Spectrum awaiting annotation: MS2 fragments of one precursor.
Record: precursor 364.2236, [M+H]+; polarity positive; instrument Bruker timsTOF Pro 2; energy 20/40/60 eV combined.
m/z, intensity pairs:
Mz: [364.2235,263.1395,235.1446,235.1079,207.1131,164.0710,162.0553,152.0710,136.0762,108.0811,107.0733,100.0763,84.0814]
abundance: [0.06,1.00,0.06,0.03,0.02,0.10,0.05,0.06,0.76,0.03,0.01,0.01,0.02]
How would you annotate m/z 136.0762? C8H10NO+. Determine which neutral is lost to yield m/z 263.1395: C5H11NO. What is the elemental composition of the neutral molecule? C19H29N3O4. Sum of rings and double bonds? 7. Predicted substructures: amide, alcohol, pyrrolidine. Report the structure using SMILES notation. C1CC(C)(O)CN1C(=O)c1c(C)cn(C)c1CC(=O)N1CCC(C)(O)C1.
